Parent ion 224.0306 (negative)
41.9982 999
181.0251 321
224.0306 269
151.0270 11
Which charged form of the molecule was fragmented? [M-H]-
Formulas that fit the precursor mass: C11H12ClNS (-0.1 ppm), C6H9F2N3O2S (-2.1 ppm), C9H8FN3OS (+3.0 ppm), C8H7N3O5 (-3.1 ppm), C8H10ClF2NO2 (+4.7 ppm); 6 CHNOPSFCl formulas within 5 ppm
What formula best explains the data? C8H7N3O5
NEUTRAL_LOSSES: CHNO (isocyanic acid) to 181.0251
What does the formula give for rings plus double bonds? 7
What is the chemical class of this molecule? Benzenoids > Benzene and substituted derivatives > Toluenes
Structure, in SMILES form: Cc1c(C(N)=O)cc([N+](=O)[O-])cc1[N+](=O)[O-]
Chemical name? dinitolmide
Instrument: Orbitrap ID-X
Energy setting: NCE 15%
